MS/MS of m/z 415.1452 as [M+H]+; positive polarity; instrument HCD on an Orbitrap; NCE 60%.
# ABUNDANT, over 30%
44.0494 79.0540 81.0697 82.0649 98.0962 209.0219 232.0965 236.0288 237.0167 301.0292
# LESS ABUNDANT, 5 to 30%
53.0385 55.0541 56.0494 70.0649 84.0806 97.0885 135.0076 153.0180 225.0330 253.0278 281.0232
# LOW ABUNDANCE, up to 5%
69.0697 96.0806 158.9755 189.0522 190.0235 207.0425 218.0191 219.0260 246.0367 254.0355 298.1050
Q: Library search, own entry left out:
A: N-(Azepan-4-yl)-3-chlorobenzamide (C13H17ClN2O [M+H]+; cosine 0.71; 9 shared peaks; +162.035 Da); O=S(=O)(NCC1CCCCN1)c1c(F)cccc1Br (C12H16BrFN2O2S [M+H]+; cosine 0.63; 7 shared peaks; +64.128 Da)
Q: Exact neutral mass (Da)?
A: 414.1378
Q: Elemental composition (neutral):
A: C17H20F6N2O3
Q: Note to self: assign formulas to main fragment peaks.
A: 301.0292 C11H7F6O3+; 98.0962 C6H12N+; 81.0697 C6H9+
Q: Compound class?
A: Benzene and substituted derivatives / Benzoic acids and derivatives
Q: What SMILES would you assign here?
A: FC(F)(F)COc1ccc(OCC(F)(F)F)c(C(=O)NCC2CCCCN2)c1
Q: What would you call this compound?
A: flecainide
